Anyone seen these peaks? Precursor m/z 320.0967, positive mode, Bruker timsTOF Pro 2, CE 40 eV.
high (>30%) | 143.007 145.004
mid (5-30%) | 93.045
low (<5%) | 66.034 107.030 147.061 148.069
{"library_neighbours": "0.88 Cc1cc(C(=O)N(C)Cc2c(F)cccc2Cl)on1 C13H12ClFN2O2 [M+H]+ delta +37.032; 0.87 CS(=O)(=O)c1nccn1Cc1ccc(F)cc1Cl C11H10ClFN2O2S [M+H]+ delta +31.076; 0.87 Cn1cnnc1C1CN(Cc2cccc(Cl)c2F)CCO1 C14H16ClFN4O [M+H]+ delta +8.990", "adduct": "[M+H]+", "formula": "C16H15ClFN3O", "fragments": "148.069 C10H9F+, 143.007 C7H5ClF+, 93.045 C5H5N2+", "smiles": "Cc1cnc(C(=O)N(Cc2c(F)cccc2Cl)C2CC2)cn1"}
